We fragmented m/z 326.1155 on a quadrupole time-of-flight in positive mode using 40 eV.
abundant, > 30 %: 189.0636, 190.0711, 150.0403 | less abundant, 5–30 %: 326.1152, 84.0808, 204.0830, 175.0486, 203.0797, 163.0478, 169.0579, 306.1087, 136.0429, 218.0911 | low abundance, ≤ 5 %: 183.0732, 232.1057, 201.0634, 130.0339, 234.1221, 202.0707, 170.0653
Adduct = [M+H]+
Formula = C12H18F3N3O2S
Fragments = 189.0636 C8H8F3N2+, 175.0486 C7H6F3N2+, 84.0808 C5H10N+
Smiles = CCS(=O)(=O)N(C)CC1CCc2nc(C(F)(F)F)cn2C1
